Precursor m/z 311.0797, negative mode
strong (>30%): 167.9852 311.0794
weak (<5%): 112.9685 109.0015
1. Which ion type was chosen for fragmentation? [M-H]-
2. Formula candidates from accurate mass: C10H15F3N4O2S (+0.6 ppm), C18H11F3N2 (-1.5 ppm), C7H17Cl2F3N6 (+8.3 ppm), C15H15ClF2N2O (+9.2 ppm), C11H14FN6O2P (-9.7 ppm); 56 CHNOPSFCl formulas within 10 ppm
3. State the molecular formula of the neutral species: C10H15F3N4O2S
4. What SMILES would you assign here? N(C(=O)Nc1nnc(C(F)(F)F)s1)C(C)(C)C(C)(C)O
5. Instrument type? Bruker timsTOF Pro 2
6. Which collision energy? 20/40/60 eV combined
7. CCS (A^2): 165.7
